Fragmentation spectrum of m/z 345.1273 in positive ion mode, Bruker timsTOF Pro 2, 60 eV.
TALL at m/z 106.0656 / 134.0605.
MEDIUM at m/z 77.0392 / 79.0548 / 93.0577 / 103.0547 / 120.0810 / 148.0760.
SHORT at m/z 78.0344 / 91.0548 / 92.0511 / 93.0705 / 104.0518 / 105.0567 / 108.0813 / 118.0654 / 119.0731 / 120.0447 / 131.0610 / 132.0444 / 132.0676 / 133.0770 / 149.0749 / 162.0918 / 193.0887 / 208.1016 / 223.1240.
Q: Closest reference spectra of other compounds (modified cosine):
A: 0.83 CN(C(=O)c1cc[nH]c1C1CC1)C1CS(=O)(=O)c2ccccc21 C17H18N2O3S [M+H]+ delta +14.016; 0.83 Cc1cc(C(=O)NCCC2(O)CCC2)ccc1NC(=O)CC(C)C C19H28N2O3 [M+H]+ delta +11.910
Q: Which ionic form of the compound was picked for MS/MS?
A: [M+H]+
Q: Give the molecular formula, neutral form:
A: C18H20N2O3S
Q: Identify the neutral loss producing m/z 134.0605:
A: C10H13NO2S
Q: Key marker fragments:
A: 77.0392 = phenyl
Q: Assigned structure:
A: CCN(C)c1ccc(C(=O)NC2CS(=O)(=O)c3ccccc32)cc1
